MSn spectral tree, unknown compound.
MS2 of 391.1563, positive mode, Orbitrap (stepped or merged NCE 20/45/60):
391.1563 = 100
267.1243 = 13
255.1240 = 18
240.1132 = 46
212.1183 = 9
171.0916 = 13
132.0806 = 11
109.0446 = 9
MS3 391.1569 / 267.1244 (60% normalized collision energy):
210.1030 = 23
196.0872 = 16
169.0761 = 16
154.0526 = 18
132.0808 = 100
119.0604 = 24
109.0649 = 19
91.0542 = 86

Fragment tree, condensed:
C22H20FN4O2+, minus C7H5FO gives C15H15N4O+
Precursor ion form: [M+H]+
Suggest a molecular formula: C22H19FN4O2
Proposed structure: Cc1ccc(-n2nc3c(=O)n(CC(=O)c4ccc(F)cc4)nc(C)c3c2C)cc1
